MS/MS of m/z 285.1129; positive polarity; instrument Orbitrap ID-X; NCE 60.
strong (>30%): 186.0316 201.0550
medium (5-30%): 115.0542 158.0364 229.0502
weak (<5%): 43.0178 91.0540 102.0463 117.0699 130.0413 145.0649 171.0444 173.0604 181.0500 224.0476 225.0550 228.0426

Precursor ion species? [M+H]+. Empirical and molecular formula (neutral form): C17H16O4. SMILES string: c1(CC=C(C)C)c2occc2c(OC)c2ccc(=O)oc12. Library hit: Swietenocoumarin B. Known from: Dorstenia gigas, Chloroxylon faho.
